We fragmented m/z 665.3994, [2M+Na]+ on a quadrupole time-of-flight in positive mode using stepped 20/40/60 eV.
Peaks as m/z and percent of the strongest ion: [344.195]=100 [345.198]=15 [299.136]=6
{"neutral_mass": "321.2052", "formula": "C17H27N3O3", "smiles": "C1COCCC1c1nc(C(=O)NCC2(N(C)C)CCCC2)co1"}
